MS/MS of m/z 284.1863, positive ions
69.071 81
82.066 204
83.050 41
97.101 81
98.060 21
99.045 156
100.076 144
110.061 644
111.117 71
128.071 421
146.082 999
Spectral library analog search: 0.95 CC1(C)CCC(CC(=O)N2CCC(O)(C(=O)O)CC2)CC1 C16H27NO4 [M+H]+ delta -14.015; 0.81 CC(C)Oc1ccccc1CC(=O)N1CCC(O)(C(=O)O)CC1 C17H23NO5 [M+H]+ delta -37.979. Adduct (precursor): [M+H]+. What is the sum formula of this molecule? C15H25NO4. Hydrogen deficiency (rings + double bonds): 4. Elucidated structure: O=C(CC1CCCCCC1)N1CCC(O)(C(=O)O)CC1. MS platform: Bruker timsTOF Pro 2. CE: 40 eV. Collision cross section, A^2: 170.6.
